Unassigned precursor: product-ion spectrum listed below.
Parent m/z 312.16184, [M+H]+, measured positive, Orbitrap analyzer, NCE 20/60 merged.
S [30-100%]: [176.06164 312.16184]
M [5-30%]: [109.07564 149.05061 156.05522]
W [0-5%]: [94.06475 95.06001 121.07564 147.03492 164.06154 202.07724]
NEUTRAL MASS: 311.1546
FRAGMENTS: 176.06164 C9H7FN3+, 156.05522 C9H6N3+, 149.05061 C8H6FN2+
FORMULA: C17H18FN5
GROUPS: aniline nitrogen; benzene ring; piperidine; pyrazole; pyrimidine; aryl fluoride
SMILES: Cc1[nH]ncc1C1CCN(c2ncnc3c(F)cccc23)CC1
